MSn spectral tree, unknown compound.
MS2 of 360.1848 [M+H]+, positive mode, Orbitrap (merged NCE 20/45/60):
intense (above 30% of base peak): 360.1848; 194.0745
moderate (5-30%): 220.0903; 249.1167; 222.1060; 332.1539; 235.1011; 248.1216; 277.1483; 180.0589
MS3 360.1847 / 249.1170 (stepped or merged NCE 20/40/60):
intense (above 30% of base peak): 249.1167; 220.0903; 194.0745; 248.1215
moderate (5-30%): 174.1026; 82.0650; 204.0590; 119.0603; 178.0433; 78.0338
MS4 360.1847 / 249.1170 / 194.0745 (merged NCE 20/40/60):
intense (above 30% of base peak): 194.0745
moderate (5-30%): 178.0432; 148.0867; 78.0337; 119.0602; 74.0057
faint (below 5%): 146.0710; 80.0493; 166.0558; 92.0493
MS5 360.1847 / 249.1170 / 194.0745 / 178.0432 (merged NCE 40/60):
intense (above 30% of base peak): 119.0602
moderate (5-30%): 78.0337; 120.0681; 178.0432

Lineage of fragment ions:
C18H26N5OS+, minus C6H9NO gives C12H17N4S+, minus C3H5N gives C9H12N3S+, minus CH4 gives C8H8N3S+
- Formula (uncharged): C18H25N5OS
- Report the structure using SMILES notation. c1c(CN2CCN(c3cc(C4CCC4)nc(SC)n3)CC2)noc1C
- Which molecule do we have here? 4-cyclobutyl-6-{4-[(5-methyl-1,2-oxazol-3-yl)methyl]piperazin-1-yl}-2-(methylsulfanyl)pyrimidine
